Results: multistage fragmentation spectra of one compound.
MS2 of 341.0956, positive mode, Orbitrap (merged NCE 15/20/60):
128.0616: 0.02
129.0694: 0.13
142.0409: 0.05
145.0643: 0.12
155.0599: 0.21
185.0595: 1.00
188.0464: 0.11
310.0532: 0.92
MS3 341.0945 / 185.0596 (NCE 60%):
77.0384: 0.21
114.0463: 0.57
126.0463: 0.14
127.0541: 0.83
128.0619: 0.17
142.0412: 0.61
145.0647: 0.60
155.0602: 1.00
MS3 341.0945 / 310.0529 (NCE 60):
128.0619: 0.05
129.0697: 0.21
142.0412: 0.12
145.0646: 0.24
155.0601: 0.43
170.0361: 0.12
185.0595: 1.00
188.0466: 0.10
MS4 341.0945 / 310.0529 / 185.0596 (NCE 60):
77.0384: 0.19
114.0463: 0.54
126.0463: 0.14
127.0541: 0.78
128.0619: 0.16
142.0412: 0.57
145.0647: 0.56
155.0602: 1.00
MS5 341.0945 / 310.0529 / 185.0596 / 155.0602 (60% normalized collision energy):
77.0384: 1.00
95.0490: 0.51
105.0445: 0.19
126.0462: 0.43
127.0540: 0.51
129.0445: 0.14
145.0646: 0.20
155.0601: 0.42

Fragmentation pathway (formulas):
C18H17N2O3S+, minus C6H8N2OS gives C12H9O2+
C18H17N2O3S+, minus CH5N gives C17H12NO3S+, minus C5H3NOS gives C12H9O2+
ADDUCT	[M+H]+
FORMULA	C18H16N2O3S
SMILES	N(C)C(=O)c1ccsc1NC(=O)c1cc2ccccc2cc1OC
